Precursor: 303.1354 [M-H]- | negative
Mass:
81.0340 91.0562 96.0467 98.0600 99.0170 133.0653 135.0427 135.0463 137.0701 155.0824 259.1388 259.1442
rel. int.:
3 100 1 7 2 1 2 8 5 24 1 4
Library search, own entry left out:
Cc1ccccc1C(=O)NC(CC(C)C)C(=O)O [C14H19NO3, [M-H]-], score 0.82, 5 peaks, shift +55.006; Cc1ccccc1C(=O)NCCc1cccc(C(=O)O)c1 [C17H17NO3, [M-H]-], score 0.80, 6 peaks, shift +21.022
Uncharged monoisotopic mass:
304.1423
Empirical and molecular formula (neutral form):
C16H20N2O4
double_bond_equivalents:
8
Assigned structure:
O=C(CN1CCCCC1=O)NCCc1ccc(C(=O)O)cc1
Instrument:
Bruker timsTOF Pro 2
CE:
40 eV
Collision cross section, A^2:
171.5
